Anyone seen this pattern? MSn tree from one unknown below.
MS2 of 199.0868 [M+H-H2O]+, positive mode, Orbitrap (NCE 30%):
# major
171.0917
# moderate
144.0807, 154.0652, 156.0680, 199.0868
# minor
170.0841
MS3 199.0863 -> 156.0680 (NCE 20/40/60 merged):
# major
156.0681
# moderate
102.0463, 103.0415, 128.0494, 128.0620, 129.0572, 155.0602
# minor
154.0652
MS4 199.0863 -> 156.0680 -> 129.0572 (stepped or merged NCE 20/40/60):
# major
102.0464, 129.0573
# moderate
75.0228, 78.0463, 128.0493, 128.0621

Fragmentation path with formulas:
C12H11N2O+ -(C2H3O)-> C10H8N2+ -(CHN)-> C9H7N+
Q: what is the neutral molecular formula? C12H12N2O2
Candidate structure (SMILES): Cn1nc(C2CC2C(=O)O)c2ccccc21
